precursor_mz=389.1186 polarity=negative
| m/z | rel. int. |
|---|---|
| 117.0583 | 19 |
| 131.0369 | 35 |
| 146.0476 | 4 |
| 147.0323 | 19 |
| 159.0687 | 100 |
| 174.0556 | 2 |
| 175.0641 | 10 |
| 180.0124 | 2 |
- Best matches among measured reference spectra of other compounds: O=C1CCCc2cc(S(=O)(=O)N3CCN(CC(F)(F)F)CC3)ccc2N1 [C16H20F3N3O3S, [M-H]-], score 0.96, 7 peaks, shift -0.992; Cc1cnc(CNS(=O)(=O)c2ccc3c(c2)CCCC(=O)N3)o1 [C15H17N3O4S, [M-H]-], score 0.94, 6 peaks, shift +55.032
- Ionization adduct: [M-H]-
- Formula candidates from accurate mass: C25H20F2S (+1.3 ppm), C19H22N2O5S (+2.4 ppm), C13H24F2N2O7S (-3.5 ppm); 149 CHNOPSFCl formulas within 10 ppm
- Candidate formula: C19H22N2O5S
- Which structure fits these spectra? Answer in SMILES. Cc1ccc(C2COCCN2S(=O)(=O)c2ccc3c(c2)CCCC(=O)N3)o1
- Instrument: Bruker timsTOF Pro 2
- Which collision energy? 60 eV
- Collision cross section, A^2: 191.3
